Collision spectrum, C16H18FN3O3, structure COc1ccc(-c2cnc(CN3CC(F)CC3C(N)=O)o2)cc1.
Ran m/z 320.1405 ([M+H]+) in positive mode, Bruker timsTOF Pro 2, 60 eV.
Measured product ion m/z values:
large [30-100%]: 133.0652 135.0444
medium [5-30%]: 77.0387 [C6H5+] 79.0542 [C6H7+] 90.0463 103.0546 105.0699 107.0493 [C7H7O+] 118.0418
small [0-5%]: 88.0557 [C4H7FN+] 89.0383 [C7H5+] 92.0259
